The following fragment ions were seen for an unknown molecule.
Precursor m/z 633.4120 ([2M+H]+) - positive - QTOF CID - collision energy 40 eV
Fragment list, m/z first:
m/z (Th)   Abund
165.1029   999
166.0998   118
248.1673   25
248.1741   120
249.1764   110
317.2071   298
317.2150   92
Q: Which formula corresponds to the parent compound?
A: C16H24N6O
Q: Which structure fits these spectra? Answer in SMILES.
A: c1(C(=O)N2CCCC(n3ccnn3)C2)cn(C)nc1C(C)(C)C
